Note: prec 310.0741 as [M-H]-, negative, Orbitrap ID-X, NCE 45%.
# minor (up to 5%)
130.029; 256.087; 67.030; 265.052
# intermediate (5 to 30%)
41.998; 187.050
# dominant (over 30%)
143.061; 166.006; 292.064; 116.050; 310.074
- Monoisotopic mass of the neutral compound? 311.0825
- Candidate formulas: C18H9N5O (+2.1 ppm), C16H14N3O2P (-3.2 ppm), C12H19F2NO2S2 (-3.7 ppm), C17H14ClN3O (-3.7 ppm), C8H16F3NO8 (-4.6 ppm); 28 CHNOPSFCl formulas within 5 ppm
- Formula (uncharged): C17H14ClN3O
- Any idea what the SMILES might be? Cc1c(Cl)cccc1NC(=O)c1ccc(-n2cccn2)cc1
